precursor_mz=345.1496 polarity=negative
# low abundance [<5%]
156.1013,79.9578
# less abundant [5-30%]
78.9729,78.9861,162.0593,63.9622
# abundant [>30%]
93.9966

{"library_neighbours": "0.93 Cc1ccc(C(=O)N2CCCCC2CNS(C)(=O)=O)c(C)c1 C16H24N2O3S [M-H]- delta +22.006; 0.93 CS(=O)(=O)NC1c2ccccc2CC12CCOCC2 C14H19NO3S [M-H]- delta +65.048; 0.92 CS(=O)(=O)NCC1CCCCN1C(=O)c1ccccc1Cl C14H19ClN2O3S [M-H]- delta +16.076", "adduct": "[M-H]-", "neutral_mass": "346.1562", "candidate_formulas": "C15H26N2O5S (+1.8 ppm), C15H26F4O2S (-6.0 ppm), C15H27ClN4OS (-7.3 ppm); 64 CHNOPSFCl formulas within 10 ppm", "formula": "C15H26N2O5S", "rdbe": "4", "groups": "carboxylic acid, amide, sulfonamide, piperidine", "smiles": "C1CCCC(CC(=O)O)(NC(=O)C2CCN(S(C)(=O)=O)CC2)C1", "instrument": "Bruker timsTOF Pro 2", "collision_energy": "60 eV", "ccs": "180.8"}
